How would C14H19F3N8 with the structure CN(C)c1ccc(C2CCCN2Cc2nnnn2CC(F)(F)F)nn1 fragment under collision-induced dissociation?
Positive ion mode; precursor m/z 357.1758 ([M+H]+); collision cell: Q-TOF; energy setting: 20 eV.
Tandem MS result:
357.1770[21]
205.1454[100]
203.1299[4]
177.1149[8]
176.1193[9]
174.1036[6]
CCS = 178.0
